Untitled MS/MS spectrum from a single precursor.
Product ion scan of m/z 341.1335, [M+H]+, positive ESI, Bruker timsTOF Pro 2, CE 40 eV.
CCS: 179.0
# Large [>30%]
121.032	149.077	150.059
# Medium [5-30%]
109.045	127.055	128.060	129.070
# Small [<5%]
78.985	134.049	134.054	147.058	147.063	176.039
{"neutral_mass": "340.1257", "precursor_ion": "C16H22FN2O3S+", "fragments": "150.059 C5H12NO2S+, 149.077 C10H10F+, 134.054 C9H7F+, 129.070 C10H9+, 127.055 C10H7+, 121.032 C4H9O2S+, 109.045 C7H6F+", "diagnostic_ions": "109.045 = fluorobenzyl", "formula": "C16H21FN2O3S", "rdbe": "7", "groups": "urea, benzene ring, aryl fluoride", "smiles": "O=C(NCc1ccc(C2CC2)cc1F)N1CCCS(=O)(=O)CC1"}
